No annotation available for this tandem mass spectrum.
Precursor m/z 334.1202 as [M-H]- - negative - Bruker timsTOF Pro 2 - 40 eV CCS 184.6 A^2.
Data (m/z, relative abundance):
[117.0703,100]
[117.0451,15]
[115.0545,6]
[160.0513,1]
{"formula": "C19H17N3O3", "smiles": "O=C(O)C1CN(C(=O)c2cnn3ccccc23)CC1c1ccccc1", "name": "(3S,4R)-4-phenyl-1-{pyrazolo[1,5-a]pyridine-3-carbonyl}pyrrolidine-3-carboxylic acid"}
